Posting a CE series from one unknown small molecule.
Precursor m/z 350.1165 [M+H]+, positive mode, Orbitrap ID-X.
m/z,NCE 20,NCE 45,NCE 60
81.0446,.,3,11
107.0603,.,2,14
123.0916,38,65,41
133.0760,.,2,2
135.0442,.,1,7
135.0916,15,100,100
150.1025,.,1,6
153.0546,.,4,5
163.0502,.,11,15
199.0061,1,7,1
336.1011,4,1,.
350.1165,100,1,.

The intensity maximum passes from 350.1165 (C16H20N3O4S+) at low energy to 135.0916 (C8H11N2+) at high energy.
Fragments	135.0916 C8H11N2+, 123.0916 C7H11N2+, 107.0603 C6H7N2+, 81.0446 C4H5N2+
Formula	C16H19N3O4S
Smiles	COC(=O)c1ccc(S(=O)(=O)NCc2cnn3c2CCCC3)cc1
